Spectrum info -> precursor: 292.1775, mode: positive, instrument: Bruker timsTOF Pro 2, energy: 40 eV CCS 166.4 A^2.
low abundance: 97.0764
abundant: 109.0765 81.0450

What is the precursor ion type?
[M+H]+
Precursor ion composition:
C14H22N5O2+
Proposed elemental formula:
C14H21N5O2
Which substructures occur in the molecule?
secondary amine; pyrazole
Suggested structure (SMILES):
CCn1nccc1CNCC1CCC(c2nc(C)no2)O1
